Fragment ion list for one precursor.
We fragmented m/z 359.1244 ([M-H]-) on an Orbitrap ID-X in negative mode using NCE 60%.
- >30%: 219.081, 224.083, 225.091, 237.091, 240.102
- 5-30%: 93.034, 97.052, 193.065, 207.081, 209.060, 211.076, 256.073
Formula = C18H20N2O6
Smiles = NC(Cc1ccc(O)c(-c2cc(CC(N)C(=O)O)ccc2O)c1)C(=O)O
Name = L,L-dityrosine
